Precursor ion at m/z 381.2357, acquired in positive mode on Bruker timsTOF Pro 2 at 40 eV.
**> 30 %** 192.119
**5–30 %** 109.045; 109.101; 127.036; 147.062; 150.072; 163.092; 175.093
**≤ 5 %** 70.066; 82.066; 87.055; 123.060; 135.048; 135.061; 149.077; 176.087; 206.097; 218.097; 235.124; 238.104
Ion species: [M+H]+. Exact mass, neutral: 380.2275. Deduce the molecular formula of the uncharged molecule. C21H30F2N2O2. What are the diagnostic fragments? 109.045 = fluorobenzyl. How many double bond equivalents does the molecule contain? 7. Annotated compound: N-(4-ethyl-4-hydroxycyclohexyl)-4-[fluoro(2-fluorophenyl)methyl]piperidine-1-carboxamide. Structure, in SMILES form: CCC1(O)CCC(NC(=O)N2CCC(C(F)c3ccccc3F)CC2)CC1.
